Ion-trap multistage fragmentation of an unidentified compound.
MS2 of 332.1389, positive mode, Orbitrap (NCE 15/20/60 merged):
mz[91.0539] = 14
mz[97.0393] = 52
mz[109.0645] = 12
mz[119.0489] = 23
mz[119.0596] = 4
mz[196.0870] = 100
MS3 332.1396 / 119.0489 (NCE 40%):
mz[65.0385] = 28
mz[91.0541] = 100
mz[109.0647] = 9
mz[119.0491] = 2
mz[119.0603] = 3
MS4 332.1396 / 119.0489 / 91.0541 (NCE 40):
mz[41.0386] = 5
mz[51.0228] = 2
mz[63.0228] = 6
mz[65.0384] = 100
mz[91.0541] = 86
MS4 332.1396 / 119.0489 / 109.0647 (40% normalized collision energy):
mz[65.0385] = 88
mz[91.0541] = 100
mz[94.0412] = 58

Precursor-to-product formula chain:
C20H18N3O2+, minus C12H11N3O gives C8H7O+, minus CO gives C7H7+
Adduct	[M+H]+
Formula	C20H17N3O2
Smiles	Cc1cccc(C(=O)N(C(=O)c2cccc(C)c2)c2ncccn2)c1
